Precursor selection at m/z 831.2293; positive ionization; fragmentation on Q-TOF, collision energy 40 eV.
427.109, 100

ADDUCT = [2M+Na]+
NEUTRAL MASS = 404.1195
FORMULA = C23H20N2O3S
